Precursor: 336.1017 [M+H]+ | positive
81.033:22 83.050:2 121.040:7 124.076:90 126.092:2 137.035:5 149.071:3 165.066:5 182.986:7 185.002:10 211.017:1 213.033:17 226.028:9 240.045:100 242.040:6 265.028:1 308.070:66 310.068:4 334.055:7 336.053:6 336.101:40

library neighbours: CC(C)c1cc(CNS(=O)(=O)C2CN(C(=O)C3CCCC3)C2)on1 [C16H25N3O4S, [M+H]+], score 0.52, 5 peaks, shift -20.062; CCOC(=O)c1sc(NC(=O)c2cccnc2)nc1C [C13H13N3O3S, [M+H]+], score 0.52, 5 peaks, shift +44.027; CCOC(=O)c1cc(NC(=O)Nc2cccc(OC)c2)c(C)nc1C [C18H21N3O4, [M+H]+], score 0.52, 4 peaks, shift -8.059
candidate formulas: C15H14F5NO2 (-0.1 ppm), C8H23ClN5O3PS (-1.0 ppm), C15H17N3O4S (+1.3 ppm), C13H20ClFN3O2P (-6.4 ppm), C11H13N9O2S (+9.3 ppm); 75 CHNOPSFCl formulas within 10 ppm
formula: C15H17N3O4S
fragments: 308.070 C13H14N3O4S+; 240.045 C9H10N3O3S+; 124.076 C7H10NO+
neutral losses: C2H4 (ethylene) to 308.070
smiles: CCc1noc2ncc(S(=O)(=O)N(CC)Cc3ccoc3)cc12
name: N,3-diethyl-N-[(furan-3-yl)methyl]-[1,2]oxazolo[5,4-b]pyridine-5-sulfonamide
instrument: Bruker timsTOF Pro 2
collision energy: 20 eV
ccs: 171.2
